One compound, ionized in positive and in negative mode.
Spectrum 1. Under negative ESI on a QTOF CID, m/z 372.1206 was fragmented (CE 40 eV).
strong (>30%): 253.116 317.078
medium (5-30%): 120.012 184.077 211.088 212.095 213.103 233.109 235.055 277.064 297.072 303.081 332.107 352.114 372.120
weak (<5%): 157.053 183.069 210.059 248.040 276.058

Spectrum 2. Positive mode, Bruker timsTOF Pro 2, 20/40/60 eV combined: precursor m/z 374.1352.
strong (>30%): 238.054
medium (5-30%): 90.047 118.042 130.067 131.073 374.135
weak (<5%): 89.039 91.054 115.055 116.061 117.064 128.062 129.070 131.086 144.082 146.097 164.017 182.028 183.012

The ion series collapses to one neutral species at 373.1279 from 372.1206 as [M-H]-, 373.1279 from 374.1352 as [M+H]+.
Predicted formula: C16H21F2N3O3S. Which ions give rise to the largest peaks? from the [M-H]- precursor, 317.078 C13H15F2N2O3S-, 277.064 C13H13N2O3S-, 253.116 C13H15F2N2O-, 233.109 C13H14FN2O-, 213.103 C13H13N2O-. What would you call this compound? N-cyclopropyl-3-[2-(difluoromethyl)piperazine-1-carbonyl]-4-methylbenzene-1-sulfonamide. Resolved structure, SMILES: c1cc(S(=O)(=O)NC2CC2)cc(C(=O)N2CCNCC2C(F)F)c1C.
